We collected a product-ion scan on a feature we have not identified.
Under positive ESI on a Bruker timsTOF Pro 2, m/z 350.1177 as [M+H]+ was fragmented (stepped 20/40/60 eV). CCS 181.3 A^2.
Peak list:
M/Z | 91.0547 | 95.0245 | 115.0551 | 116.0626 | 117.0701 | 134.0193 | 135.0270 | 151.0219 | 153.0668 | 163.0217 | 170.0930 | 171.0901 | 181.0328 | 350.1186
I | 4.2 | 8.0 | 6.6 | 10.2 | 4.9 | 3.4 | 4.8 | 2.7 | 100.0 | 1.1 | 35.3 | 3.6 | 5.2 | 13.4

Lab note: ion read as [M+H]+, so M = 350.1177 - 1.0073 = 349.1104 Da.
For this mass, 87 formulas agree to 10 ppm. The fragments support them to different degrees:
C14H13F2N7O2 +1.6 ppm, 100%
C11H14F3N7O3 -1.7 ppm, 100%
C16H19N3O4S +2.3 ppm, 100%
C14H24NO5PS -2.5 ppm, 100%
C12H18F2N5O3P -3.2 ppm, 100%
No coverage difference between C16H19N3O4S and C14H13F2N7O2 was observed; formula = C16H19N3O4S (+2.3 ppm, RDBE 9).
Product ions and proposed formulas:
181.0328 C9H9O2S+, loss of C7H11N3O2
170.0930 C7H12N3O2+, loss of C9H8O2S
153.0668 C7H9N2O2+, loss of C9H11NO2S
135.0270 C8H7S+, loss of C8H13N3O4
117.0701 C9H9+, loss of C7H11N3O4S
116.0626 C9H8+, loss of C7H12N3O4S
115.0551 C9H7+, loss of C7H13N3O4S
95.0245 C4H3N2O+, loss of C12H17NO3S
91.0547 C7H7+, loss of C9H13N3O4S; benzyl/tropylium
Observed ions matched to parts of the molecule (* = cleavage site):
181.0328 *C1CCS(=O)(=O)c2ccccc21
170.0930 *NC(=O)c1ccn(CCOC)n1
153.0668 *C(=O)c1ccn(CCOC)n1
95.0245 *C(=O)c1ccn(*)n1
Final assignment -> N-(1,1-dioxo-3,4-dihydro-2H-1lambda6-benzothiopyran-4-yl)-1-(2-methoxyethyl)-1H-pyrazole-3-carboxamide, C16H19N3O4S, N(C(=O)c1ccn(CCOC)n1)C1CCS(=O)(=O)c2ccccc21
